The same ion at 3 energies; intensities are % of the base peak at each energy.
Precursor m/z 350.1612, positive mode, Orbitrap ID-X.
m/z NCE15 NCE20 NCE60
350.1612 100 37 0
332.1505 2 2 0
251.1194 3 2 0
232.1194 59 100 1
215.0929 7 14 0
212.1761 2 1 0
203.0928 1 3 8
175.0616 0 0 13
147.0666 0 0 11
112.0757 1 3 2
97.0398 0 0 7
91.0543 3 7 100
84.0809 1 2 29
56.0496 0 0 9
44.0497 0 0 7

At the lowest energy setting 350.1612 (C19H20N5O2+) is the base peak; at the highest, 91.0543 (C7H7+) is.
Question: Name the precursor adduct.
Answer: [M+H]+
Question: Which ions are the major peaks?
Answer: 232.1194 C11H14N5O+, 215.0929 C11H11N4O+, 175.0616 C8H7N4O+, 147.0666 C7H7N4+, 91.0543 C7H7+, 84.0809 C5H10N+
Question: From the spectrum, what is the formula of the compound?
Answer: C19H19N5O2
Question: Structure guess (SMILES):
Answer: O=C(Cc1ccccc1)N1CCCC(c2nc(-c3cnccn3)no2)C1
